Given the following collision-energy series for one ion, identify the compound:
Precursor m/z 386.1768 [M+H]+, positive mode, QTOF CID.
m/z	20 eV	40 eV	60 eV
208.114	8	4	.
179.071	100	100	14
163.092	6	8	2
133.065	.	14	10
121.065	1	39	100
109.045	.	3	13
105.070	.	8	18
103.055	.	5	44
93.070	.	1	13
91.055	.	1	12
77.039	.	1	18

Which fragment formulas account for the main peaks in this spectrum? 133.065 C9H9O+, 121.065 C8H9O+, 109.045 C7H6F+, 105.070 C8H9+, 93.070 C7H9+, 91.055 C7H7+, 77.039 C6H5+
Which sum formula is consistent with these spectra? C22H24FNO4
Structure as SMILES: N(C(=O)C1(c2ccc(F)cc2)CCCC1)C(C)c1ccc(OCC(=O)O)cc1
